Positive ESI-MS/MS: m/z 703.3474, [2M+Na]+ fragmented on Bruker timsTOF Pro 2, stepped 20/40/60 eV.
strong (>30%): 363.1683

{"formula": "C20H24N2O3", "fragments": "363.1683 C20H24N2NaO3+"}
